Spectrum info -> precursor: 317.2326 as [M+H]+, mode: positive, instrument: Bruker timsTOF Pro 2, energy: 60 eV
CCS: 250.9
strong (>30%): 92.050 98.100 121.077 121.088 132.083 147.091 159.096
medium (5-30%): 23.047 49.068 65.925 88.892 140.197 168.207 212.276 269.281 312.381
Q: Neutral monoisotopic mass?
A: 316.2263
Q: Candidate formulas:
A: C18H28N4O (-3.1 ppm), C15H29FN4O2 (-6.7 ppm), C21H32S (+9.0 ppm); 12 CHNOPSFCl formulas within 10 ppm
Q: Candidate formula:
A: C18H28N4O
Q: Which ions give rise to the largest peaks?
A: 147.091 C9H11N2+, 121.088 C8H11N+, 121.077 C7H9N2+, 92.050 C6H6N+
Q: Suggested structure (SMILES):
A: O=C(C1CCN(c2ccc(C)cn2)CC1)N1CCC(N)CC1C
